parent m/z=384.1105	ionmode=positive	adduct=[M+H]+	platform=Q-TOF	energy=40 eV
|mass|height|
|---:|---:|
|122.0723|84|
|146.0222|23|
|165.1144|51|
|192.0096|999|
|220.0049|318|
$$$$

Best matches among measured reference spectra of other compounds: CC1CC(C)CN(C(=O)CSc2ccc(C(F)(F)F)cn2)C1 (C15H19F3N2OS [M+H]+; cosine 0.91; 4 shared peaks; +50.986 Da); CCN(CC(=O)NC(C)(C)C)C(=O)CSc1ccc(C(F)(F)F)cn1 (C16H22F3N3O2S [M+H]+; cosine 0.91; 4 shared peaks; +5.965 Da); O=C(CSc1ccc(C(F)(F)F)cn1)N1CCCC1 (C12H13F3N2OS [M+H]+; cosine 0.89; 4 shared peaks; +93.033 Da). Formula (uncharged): C16H16F3N5OS. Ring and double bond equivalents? 10. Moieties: amide, thioether, pyridine, piperazine, pyrimidine, trifluoromethyl. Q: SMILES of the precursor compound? O=C(CSc1ccc(C(F)(F)F)cn1)N1CCN(c2ncccn2)CC1.
